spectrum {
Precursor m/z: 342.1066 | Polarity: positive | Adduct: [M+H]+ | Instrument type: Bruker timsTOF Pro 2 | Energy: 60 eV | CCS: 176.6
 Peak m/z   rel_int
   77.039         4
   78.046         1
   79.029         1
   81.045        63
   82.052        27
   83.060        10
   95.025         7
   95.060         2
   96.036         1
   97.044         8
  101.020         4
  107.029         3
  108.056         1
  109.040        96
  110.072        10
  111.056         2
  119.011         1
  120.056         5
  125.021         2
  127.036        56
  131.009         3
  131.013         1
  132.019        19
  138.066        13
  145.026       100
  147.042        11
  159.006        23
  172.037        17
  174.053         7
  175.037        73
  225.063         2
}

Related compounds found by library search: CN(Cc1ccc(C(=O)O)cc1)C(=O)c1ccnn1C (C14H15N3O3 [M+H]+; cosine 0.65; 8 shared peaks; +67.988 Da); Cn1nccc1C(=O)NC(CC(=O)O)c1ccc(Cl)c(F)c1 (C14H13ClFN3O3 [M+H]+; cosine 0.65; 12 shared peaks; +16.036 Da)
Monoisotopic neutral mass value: 341.0987
Which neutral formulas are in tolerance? C15H14F3N3O3 (+1.8 ppm), C12H16ClN7O3 (-2.9 ppm), C12H21ClF5NS (-3.0 ppm), C12H18ClF6NO (+3.6 ppm), C9H16F5N3O5 (-4.9 ppm); 79 CHNOPSFCl formulas within 10 ppm
What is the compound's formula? C15H14F3N3O3
Degrees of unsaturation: 9
Name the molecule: methyl 2-[N-methyl-1-(1-methyl-1H-pyrazol-5-yl)formamido]-2-(3,4,5-trifluorophenyl)acetate
Elucidated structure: COC(=O)C(c1cc(F)c(F)c(F)c1)N(C)C(=O)c1ccnn1C
